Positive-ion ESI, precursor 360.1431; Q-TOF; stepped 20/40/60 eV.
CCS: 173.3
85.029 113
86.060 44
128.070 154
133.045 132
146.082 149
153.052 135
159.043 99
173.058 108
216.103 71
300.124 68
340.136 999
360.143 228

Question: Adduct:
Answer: [M+H]+
Question: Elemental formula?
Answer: C17H20F3NO4
Question: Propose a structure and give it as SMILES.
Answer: CC(CC(=O)N1CCOC(CC(=O)O)C1)c1ccccc1C(F)(F)F
